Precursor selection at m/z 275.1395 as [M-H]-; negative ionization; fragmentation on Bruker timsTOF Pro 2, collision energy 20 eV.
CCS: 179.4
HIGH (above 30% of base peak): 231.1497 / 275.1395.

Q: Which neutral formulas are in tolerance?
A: C10H21ClN6O (+0.9 ppm), C15H20N2O3 (-2.2 ppm), C15H23ClF2 (+4.1 ppm), C13H25O4P (-8.2 ppm), C11H24N4S2 (+9.2 ppm); 14 CHNOPSFCl formulas within 10 ppm
Q: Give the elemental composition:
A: C15H20N2O3
Q: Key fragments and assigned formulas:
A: 231.1497 C14H19N2O-
Q: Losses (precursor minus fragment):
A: CO2 (carbon dioxide) to 231.1497
Q: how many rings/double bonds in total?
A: 7
Q: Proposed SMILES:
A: Cc1ccc(NC(=O)C2CCCCN2C)cc1C(=O)O
Q: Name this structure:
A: 2-methyl-5-(1-methylpiperidine-2-amido)benzoic acid
